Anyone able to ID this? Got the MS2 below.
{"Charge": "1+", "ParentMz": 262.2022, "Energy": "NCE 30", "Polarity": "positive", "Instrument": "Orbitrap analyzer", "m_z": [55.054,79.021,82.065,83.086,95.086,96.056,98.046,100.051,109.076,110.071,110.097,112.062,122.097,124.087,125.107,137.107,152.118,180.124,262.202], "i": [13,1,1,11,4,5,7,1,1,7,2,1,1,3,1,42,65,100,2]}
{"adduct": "[M+H]+", "neutral_mass": "261.1953", "precursor_ion": "C14H24N5+", "fragments": "180.124 C8H14N5+, 98.046 C2H4N5+, 95.086 C7H11+, 83.086 C6H11+, 55.054 C4H7+", "formula": "C14H23N5", "rdbe": "6", "groups": "aniline nitrogen; pyrrolidine", "smiles": "n1(C2CCCCC2)nnnc1N1CCC(C2CC2)C1"}
